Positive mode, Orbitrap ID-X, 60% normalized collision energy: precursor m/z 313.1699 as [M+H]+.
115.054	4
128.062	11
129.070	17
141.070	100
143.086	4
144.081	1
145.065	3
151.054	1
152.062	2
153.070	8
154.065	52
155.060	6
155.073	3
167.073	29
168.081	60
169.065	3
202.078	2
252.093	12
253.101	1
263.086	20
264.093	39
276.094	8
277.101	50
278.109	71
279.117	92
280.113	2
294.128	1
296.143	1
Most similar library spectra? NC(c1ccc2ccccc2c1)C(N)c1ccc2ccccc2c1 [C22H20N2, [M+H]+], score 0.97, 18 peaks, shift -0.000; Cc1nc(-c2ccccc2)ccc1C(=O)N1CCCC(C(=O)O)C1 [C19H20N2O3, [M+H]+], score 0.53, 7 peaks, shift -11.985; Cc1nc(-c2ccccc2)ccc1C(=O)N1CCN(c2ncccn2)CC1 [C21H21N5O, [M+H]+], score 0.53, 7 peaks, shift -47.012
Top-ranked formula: C22H20N2
What's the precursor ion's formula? C22H21N2+
Unsaturation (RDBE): 14
Tentative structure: NC(c1cccc2ccccc12)C(N)c1cccc2ccccc12
